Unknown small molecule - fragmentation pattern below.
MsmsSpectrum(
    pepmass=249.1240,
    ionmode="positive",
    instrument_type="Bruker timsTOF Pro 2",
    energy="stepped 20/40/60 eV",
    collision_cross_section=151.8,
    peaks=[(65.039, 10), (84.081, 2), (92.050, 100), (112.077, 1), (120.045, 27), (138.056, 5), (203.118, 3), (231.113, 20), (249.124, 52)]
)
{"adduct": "[M+H]+", "neutral_losses": "H2O (water) to 231.113", "formula": "C13H16N2O3", "smiles": "Cc1cccc(C(=O)N2CCCC(C(=O)O)C2)n1"}
